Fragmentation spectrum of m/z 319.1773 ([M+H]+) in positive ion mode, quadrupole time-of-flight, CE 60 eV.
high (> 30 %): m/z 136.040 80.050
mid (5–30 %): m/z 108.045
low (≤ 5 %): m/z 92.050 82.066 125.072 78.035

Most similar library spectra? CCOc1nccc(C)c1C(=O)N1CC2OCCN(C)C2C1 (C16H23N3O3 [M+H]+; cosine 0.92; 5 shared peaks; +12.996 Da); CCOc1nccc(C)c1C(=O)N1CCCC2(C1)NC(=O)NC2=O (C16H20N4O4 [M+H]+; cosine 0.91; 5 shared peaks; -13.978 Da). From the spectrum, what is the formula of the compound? C16H22N4O3. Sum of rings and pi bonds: 8. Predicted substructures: amide; urea; pyridine; piperidine. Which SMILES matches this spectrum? CCOc1nccc(C)c1C(=O)N1CCC2C(C1)NC(=O)N2C.
